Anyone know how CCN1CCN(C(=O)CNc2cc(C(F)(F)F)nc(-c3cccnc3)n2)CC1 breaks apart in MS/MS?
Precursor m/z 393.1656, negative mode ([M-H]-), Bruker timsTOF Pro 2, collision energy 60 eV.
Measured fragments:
strong (>30%): 184.031 [C10H3FN3-] 204.038 [C10H4F2N3-]
medium (5-30%): 100.001 120.007 129.045 224.045 [C10H5F3N3-] 231.048 [C11H5F2N4-] 252.039
weak (<5%): 164.025 [C10H2N3-] 210.054 239.055 [C10H6F3N4-]
CCS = 190.2
